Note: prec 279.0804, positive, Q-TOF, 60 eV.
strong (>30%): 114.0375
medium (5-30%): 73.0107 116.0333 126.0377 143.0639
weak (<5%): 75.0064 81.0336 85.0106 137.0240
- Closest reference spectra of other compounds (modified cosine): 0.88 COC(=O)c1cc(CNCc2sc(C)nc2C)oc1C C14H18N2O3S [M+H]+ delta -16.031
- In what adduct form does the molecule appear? [M+H]+
- Which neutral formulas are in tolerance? C11H8F2N6O (+1.3 ppm), C13H14N2O3S (+2.2 ppm), C8H14F4N2O2S (+6.9 ppm), C15H12F2O3 (-8.4 ppm); 42 CHNOPSFCl formulas within 10 ppm
- what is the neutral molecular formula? C13H14N2O3S
- Assign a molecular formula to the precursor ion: C13H15N2O3S+
- What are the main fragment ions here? 143.0639 C6H11N2S+; 137.0240 C7H5O3+; 126.0377 C6H8NS+; 114.0375 C5H8NS+
- Assigned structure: Cc1nc(C)c(CNC(=O)c2c(O)cccc2O)s1
